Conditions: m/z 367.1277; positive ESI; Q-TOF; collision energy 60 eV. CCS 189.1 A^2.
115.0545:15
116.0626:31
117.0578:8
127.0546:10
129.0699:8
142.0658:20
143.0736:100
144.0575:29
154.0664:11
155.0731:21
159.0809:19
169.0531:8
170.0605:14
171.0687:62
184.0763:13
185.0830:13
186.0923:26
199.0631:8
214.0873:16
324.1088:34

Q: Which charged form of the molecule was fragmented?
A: [M+H]+
Q: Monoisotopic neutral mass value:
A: 366.1191
Q: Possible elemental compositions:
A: C18H17F3N2O3 (+3.5 ppm), C15H21F3N2O3S (-5.7 ppm), C18H15FN6O2 (-9.9 ppm); 117 CHNOPSFCl formulas within 10 ppm
Q: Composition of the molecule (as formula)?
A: C18H17F3N2O3
Q: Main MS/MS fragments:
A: 324.1088 C16H15F3N2O2+, 185.0830 C12H11NO+, 184.0763 C12H10NO+, 170.0605 C11H8NO+, 155.0731 C11H9N+
Q: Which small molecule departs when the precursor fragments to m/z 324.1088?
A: C2H3O
Q: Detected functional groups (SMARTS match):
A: amide, alcohol, methoxy, benzene ring, pyridine, pyrrolidine, trifluoromethyl
Q: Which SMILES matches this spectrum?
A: COc1ccc(-c2cncc(C(=O)N3CCC(O)(C(F)(F)F)C3)c2)cc1
